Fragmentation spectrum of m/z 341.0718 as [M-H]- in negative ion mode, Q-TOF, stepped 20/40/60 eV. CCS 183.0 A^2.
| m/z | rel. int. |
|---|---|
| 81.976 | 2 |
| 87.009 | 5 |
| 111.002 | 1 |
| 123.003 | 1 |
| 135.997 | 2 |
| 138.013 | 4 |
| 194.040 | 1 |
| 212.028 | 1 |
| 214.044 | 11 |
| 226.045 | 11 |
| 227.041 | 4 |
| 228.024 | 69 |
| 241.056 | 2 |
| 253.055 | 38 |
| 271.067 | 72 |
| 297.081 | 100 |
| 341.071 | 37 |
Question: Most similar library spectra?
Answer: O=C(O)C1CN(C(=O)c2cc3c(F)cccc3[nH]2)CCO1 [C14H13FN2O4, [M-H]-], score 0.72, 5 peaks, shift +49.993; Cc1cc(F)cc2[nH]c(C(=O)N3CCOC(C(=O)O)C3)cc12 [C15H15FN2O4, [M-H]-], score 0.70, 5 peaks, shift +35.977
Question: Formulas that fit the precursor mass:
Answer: C17H20Cl2O3 (+0.4 ppm), C16H14N4O3S (+1.2 ppm), C18H15ClF4 (-2.2 ppm), C15H19Cl2F3O (+7.5 ppm), C11H17F6O3P (-8.4 ppm); 102 CHNOPSFCl formulas within 10 ppm
Question: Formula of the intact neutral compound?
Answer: C16H14N4O3S
Question: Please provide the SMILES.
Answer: c1nc(N2CCOC(C(=O)O)C2)c2snc(-c3ccccc3)c2n1
